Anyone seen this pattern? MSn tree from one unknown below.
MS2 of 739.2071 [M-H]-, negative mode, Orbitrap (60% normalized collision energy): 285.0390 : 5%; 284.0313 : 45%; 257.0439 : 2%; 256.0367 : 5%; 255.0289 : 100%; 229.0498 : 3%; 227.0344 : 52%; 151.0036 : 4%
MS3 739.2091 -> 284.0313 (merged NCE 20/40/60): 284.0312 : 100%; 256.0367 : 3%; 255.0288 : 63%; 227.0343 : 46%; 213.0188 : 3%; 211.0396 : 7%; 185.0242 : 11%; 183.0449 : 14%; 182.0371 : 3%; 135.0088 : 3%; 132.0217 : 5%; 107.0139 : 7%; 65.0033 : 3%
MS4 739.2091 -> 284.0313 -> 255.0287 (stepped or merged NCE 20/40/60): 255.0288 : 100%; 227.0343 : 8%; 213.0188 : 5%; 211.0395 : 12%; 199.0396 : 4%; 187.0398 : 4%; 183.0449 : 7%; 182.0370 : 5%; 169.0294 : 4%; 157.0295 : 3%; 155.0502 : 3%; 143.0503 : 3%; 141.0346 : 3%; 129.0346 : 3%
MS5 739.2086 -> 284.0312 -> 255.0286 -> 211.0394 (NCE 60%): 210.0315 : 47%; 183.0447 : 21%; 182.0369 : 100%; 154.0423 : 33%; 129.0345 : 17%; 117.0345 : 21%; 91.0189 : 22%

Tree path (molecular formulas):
C33H39O19- -(C18H31O13)-> C15H8O6- -(CHO)-> C14H7O5- -(CO2)-> C13H7O3-
{"formula": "C33H40O19", "smiles": "CC1OC(OCC2OC(Oc3c(-c4ccc(O)cc4)oc4cc(O)cc(O)c4c3=O)C(OC3OC(C)C(O)C(O)C3O)C(O)C2O)C(O)C(O)C1O", "name": "Clitorin", "reported_from": "Lysimachia nummularia, Lysimachia fortunei, Lysimachia christinae and 11 more"}
